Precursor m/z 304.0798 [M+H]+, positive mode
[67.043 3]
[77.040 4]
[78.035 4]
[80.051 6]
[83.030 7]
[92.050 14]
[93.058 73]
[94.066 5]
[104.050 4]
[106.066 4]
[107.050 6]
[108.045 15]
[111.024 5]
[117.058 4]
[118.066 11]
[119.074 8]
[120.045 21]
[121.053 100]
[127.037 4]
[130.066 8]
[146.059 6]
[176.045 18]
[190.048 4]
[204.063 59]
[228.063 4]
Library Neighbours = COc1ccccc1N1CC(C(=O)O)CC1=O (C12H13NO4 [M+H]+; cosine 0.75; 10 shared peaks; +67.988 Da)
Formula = C13H12F3NO4
Fragments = 204.063 C9H9F3NO+, 176.045 C8H7F3O+, 146.059 C9H8NO+, 94.066 C6H8N+, 83.030 C2H5F2O+
Smiles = C1(C(=O)O)CC(=O)N(c2ccc(OCC(F)(F)F)cc2)C1
Instrument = Bruker timsTOF Pro 2
Collision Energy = 60 eV
Ccs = 167.0
